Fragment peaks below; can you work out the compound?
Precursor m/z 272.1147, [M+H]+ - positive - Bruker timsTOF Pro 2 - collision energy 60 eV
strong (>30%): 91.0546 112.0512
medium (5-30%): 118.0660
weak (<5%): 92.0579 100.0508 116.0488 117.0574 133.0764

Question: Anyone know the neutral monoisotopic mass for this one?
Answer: 271.1069
Question: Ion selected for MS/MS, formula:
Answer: C13H14N5O2+
Question: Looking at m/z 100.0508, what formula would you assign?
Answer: C3H6N3O+
Question: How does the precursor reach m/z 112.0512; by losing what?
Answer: C9H8N2O
Question: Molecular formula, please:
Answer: C13H13N5O2
Question: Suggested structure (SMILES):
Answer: Cc1ccc(-c2noc(Cn3ncn(C)c3=O)n2)cc1
Question: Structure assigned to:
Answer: 4-methyl-1-{[3-(4-methylphenyl)-1,2,4-oxadiazol-5-yl]methyl}-4,5-dihydro-1H-1,2,4-triazol-5-one
